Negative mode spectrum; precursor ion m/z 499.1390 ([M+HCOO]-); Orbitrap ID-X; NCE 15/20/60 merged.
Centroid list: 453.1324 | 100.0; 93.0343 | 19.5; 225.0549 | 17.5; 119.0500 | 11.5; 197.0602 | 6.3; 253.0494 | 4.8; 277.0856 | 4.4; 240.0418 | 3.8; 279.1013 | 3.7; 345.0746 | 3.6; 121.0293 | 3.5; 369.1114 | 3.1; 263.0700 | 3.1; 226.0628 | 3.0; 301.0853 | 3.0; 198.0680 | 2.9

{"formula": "C28H22O6", "np_class": "Shikimates and Phenylpropanoids > Stilbenoids", "smiles": "Oc1ccc(C=Cc2cc(O)cc3c2C(c2cc(O)cc(O)c2)C(c2ccc(O)cc2)O3)cc1", "name": "Epsilon-viniferin"}
